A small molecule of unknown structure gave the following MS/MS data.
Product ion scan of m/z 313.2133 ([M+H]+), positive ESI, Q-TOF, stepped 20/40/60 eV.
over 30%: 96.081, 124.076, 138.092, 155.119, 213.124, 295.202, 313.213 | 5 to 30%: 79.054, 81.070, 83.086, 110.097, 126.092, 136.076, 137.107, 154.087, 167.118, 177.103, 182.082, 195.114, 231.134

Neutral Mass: 312.2049
Precursor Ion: C16H29N2O4+
Fragments: 295.202 C16H27N2O3+; 231.134 C10H19N2O4+; 213.124 C10H17N2O3+; 167.118 C9H15N2O+; 155.119 C8H15N2O+; 138.092 C8H12NO+; 124.076 C7H10NO+; 96.081 C6H10N+
Neutral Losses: H2O (water) to 295.202
Formula: C16H28N2O4
Rdbe: 4
Groups: amide; alcohol; piperidine
Smiles: CNC(=O)CC1(O)CCCN(C(=O)COCC2CCCC2)C1
Name: 2-{1-[2-(cyclopentylmethoxy)acetyl]-3-hydroxypiperidin-3-yl}-N-methylacetamide
